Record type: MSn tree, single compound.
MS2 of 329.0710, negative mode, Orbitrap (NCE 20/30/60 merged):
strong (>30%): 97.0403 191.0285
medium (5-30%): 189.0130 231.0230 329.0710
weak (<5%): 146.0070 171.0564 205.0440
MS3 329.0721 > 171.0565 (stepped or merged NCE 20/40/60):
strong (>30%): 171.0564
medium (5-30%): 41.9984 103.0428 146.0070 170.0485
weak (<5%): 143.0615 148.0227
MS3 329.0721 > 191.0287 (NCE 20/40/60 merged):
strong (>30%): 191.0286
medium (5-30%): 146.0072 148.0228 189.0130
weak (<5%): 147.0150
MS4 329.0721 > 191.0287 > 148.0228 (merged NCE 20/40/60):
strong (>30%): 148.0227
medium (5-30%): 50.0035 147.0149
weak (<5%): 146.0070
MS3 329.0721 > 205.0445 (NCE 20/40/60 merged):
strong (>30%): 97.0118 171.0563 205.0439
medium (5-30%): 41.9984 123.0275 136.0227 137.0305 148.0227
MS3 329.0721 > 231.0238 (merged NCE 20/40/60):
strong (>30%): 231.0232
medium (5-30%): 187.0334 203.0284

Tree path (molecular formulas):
C15H13N4O3S- -(C6H6N2O2)-> C9H7N2OS- -(CHNO)-> C8H6NS-
C15H13N4O3S- -(C5H4N2O2)-> C10H9N2OS-
C15H13N4O3S- -(C4H6N2O)-> C11H7N2O2S-
{"adduct": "[M-H]-", "formula": "C15H14N4O3S", "smiles": "Cc1cc(NC(=O)Cn2cnc3sc4c(c3c2=O)CCC4)no1"}
